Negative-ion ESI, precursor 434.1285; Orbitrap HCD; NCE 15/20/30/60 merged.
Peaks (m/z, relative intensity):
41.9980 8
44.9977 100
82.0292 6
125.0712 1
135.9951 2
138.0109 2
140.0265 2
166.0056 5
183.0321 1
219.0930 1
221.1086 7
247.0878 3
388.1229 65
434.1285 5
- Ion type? [M+HCOO]-
- List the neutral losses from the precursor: CH2O2 (formic acid from the adduct) to 388.1229
- Molecular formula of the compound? C20H21ClFN3O2
- Structural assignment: O=C(NCc1ccc(Cl)cc1)NCC1CC(=O)N(Cc2ccc(F)cc2)C1
